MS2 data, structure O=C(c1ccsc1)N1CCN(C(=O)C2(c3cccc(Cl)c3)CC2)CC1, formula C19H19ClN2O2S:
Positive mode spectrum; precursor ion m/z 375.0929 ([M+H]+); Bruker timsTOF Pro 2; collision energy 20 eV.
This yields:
- large [over 30%]: 375.0937, 179.0269, 151.0317, 110.9908
- small [up to 5%]: 116.0628, 115.0552
